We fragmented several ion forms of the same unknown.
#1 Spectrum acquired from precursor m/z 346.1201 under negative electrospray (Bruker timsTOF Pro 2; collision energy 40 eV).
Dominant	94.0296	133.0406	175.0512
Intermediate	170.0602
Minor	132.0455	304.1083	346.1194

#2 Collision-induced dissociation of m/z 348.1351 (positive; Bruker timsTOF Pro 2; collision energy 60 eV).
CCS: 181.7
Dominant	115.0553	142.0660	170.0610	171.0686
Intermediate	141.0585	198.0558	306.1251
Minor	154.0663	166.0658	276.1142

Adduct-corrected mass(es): 347.1274 from 346.1201 as [M-H]-, 347.1278 from 348.1351 as [M+H]+.
FORMULA: C20H17N3O3
FRAGMENTS: from the [M-H]- precursor, 175.0512 C9H7N2O2-; 170.0602 C11H8NO-; 133.0406 C7H5N2O-; 94.0296 C5H4NO-
SMILES: CC(=O)Nc1cccc(NC(=O)c2cccc(Oc3ccncc3)c2)c1
NAME: N-(3-acetamidophenyl)-3-(pyridin-4-yloxy)benzamide
